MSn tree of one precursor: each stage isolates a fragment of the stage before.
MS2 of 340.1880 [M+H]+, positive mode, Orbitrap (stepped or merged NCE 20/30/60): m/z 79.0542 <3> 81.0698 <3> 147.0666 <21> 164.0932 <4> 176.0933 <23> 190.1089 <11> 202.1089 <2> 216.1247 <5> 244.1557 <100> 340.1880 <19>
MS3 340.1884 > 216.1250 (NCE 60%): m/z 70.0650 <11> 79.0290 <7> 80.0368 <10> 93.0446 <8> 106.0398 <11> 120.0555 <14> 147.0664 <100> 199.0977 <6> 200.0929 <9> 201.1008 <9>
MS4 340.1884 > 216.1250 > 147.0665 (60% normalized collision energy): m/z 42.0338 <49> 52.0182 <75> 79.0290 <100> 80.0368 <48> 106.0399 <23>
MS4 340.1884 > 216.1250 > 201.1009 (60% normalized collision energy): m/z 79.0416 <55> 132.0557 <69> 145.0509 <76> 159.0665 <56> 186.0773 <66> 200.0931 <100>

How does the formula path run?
C17H22N7O+ -(C6H8N2O)-> C11H14N5+ -(C4H7N)-> C7H7N4+
C17H22N7O+ -(C6H8N2O)-> C11H14N5+ -(CH3)-> C10H11N5+
Formula: C17H21N7O
Smiles: Cc1nc(N2CCC(Cn3cnccc3=O)CC2)c2cnn(C)c2n1
